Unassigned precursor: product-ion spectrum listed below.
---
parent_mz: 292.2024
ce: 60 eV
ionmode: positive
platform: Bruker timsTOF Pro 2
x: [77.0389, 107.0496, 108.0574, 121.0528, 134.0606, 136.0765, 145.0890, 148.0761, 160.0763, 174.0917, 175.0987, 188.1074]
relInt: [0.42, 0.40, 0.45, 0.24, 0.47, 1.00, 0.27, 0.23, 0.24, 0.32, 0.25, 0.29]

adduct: [M+H]+
neutral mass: 291.1947
precursor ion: C16H26N3O2+
fragments: 136.0765 C8H10NO+; 134.0606 C8H8NO+; 77.0389 C6H5+
diagnostic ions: 77.0389 = phenyl
formula: C16H25N3O2
rdbe: 6
groups: methoxy, aniline nitrogen, urea, benzene ring, pyrrolidine
smiles: COc1cccc(N2CCC(CNC(=O)NC(C)C)C2)c1
